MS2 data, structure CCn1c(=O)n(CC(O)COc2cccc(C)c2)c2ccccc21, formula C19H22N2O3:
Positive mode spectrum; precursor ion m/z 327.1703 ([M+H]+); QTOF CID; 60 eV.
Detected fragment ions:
strong (>30%): 119.0606 [C7H7N2+] 147.0556 [C8H7N2O+]
medium (5-30%): 91.0543 [C7H7+] 92.0506 130.0653 135.0553 [C7H7N2O+] 175.0867 [C10H11N2O+]
Ion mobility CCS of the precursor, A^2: 178.9
